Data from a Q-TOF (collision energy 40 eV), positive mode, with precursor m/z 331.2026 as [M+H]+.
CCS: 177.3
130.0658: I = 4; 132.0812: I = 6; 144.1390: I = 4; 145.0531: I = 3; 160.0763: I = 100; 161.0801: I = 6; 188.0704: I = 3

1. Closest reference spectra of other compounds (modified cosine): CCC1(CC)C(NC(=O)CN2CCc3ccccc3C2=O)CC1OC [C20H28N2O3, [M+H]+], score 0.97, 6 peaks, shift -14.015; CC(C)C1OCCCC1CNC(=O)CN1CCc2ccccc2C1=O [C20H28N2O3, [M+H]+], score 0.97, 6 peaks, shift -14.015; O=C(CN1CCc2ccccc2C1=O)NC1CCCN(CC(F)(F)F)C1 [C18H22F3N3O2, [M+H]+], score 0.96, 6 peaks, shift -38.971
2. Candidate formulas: C12H26N8OS (+0.9 ppm), C19H26N2O3 (+3.0 ppm), C13H28F2N2O5 (-4.0 ppm), C17H23FN6 (-4.5 ppm), C19H29ClF2 (+8.3 ppm); 25 CHNOPSFCl formulas within 10 ppm
3. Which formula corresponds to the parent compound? C19H26N2O3
4. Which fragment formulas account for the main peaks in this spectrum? 160.0763 C10H10NO+, 144.1390 C8H18NO+, 132.0812 C9H10N+, 130.0658 C9H8N+
5. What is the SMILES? COCC1CCCCN(C(=O)CN2CCc3ccccc3C2=O)C1
